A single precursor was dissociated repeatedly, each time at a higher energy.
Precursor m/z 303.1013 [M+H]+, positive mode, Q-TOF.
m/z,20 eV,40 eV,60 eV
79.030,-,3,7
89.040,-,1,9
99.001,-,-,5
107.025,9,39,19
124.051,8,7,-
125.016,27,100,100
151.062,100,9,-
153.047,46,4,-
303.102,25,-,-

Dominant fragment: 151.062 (C6H7N4O+) at low energy, 125.016 (C7H6Cl+) at high energy.
FRAGMENTS: 153.047 C9H10Cl+, 151.062 C6H7N4O+, 125.016 C7H6Cl+
FORMULA: C15H15ClN4O
SMILES: CCC(Nc1ncnc2onc(C)c12)c1ccc(Cl)cc1
